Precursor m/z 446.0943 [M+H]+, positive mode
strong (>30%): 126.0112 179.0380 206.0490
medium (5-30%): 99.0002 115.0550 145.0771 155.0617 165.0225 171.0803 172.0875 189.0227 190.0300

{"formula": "C21H20ClN3O4S", "fragments": "172.0875 C10H10N3+; 115.0550 C9H7+", "smiles": "COC(=O)C1(c2ccc(S(=O)(=O)Nc3cc(C)nn3-c3ccc(Cl)cc3)cc2)CC1", "instrument": "Bruker timsTOF Pro 2", "collision_energy": "60 eV", "ccs": "201.2"}
